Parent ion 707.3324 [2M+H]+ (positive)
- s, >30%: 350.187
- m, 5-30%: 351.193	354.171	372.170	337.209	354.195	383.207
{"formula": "C21H23NO4", "fragments": "354.171 C21H24NO4+", "instrument": "Bruker timsTOF Pro 2", "collision_energy": "20 eV", "ccs": "265.7"}
